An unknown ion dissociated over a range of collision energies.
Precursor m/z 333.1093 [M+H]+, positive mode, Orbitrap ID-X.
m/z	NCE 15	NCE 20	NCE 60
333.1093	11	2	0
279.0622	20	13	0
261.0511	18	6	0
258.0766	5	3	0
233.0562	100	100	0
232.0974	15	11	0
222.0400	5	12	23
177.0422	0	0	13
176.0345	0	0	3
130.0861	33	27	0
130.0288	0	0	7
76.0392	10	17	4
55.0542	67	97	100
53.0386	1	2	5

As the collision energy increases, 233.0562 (C11H9N2O4+) gives way to 55.0542 (C4H7+) as the dominant ion.
FRAGMENTS	279.0622 C12H11N2O6+; 261.0511 C12H9N2O5+; 233.0562 C11H9N2O4+; 232.0974 C13H14NO3+; 177.0422 C9H7NO3+; 76.0392 C2H6NO2+; 55.0542 C4H7+
FORMULA	C16H16N2O6
CLASS	Amino acids, peptides, and analogues
SMILES	O=C(O)CNC(=O)c1c(O)c2ccccc2n(OCC2CC2)c1=O
NAME	Desidustat
